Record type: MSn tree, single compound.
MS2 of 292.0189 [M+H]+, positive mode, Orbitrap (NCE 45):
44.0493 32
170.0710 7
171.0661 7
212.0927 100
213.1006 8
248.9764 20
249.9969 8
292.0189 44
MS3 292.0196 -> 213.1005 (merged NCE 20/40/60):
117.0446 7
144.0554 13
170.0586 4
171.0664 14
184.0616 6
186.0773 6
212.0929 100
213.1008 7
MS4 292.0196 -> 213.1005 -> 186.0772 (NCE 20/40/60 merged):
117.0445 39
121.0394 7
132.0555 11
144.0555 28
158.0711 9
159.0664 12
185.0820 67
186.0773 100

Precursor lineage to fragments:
C11H11BrN5+ -(Br)-> C11H11N5+ -(C2H3)-> C9H8N5+
Q: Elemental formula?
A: C11H10BrN5
Q: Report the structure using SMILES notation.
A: Brc1c(NC2=NCCN2)ccc2nccnc12
Q: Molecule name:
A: brimonidine
